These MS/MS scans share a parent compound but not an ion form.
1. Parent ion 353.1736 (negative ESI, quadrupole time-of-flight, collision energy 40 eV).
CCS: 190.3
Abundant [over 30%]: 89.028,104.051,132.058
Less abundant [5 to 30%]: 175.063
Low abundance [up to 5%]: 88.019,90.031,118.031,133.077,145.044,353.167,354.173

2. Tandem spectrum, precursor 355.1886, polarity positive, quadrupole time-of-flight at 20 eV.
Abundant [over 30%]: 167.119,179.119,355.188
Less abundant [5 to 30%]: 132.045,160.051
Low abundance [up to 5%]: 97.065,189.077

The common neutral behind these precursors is 354.1809 from 353.1736 as [M-H]-; 354.1813 from 355.1886 as [M+H]+.
1. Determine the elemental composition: C18H22N6O2
2. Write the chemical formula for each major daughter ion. from the [M+H]+ precursor, 179.119 C10H15N2O+; 167.119 C9H15N2O+; 160.051 C8H6N3O+; 132.045 C8H6NO+; 97.065 C6H9O+
3. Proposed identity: 1-methyl-N-{[(2R,3S)-2-(1-methyl-1H-pyrazol-5-yl)oxan-3-yl]methyl}-1H-1,2,3-benzotriazole-6-carboxamide
4. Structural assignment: Cn1nccc1C1OCCCC1CNC(=O)c1ccc2nnn(C)c2c1
